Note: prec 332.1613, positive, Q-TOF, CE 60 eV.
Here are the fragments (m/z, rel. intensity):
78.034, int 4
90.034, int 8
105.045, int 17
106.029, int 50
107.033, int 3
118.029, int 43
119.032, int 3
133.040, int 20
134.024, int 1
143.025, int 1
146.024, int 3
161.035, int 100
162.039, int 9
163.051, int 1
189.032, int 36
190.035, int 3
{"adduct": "[M+H]+", "formula": "C17H21N3O4", "name": "2,4-dioxo-N-[(oxolan-2-yl)methyl]-3-(propan-2-yl)-1,2,3,4-tetrahydroquinazoline-7-carboxamide", "smiles": "CC(C)n1c(=O)[nH]c2cc(C(=O)NCC3CCCO3)ccc2c1=O"}
